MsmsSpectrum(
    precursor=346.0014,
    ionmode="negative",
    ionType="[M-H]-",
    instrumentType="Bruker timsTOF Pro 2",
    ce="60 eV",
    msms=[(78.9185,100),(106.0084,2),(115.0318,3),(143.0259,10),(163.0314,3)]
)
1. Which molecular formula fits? C12H12BrF2N3O2
2. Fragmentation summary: 78.9185 Br-
3. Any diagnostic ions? 78.9185 = bromide
4. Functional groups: amide, lactam, aniline nitrogen, benzene ring, piperazine, aryl fluoride, aryl bromide
5. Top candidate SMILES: O=C1CN(C(=O)CNc2cc(Br)c(F)cc2F)CCN1
